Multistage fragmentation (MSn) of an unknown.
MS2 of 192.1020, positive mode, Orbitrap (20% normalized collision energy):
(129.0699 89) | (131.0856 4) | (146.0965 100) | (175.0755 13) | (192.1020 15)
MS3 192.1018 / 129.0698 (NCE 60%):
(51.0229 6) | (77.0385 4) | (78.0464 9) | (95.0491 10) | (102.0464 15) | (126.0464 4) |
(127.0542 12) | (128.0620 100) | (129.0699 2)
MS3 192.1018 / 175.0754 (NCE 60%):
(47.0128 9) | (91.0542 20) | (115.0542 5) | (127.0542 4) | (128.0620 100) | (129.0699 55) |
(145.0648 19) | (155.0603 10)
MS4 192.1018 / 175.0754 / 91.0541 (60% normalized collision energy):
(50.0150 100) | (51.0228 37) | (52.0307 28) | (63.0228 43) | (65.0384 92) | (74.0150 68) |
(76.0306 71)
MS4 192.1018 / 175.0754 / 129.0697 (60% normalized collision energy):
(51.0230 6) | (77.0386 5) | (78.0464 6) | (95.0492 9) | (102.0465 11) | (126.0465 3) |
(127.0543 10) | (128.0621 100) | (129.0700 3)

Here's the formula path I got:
C11H14NO2+, minus CH5NO2 gives C10H9+
C11H14NO2+, minus H3N gives C11H11O2+, minus C4H4O2 gives C7H7+
C11H14NO2+, minus H3N gives C11H11O2+, minus CH2O2 gives C10H9+
Q: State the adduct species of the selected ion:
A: [M+H]+
Q: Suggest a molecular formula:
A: C11H13NO2
Q: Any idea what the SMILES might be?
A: NC1(C(=O)O)CCc2ccccc2C1
Q: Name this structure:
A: 2-Aminotetralin-2-carboxylic acid
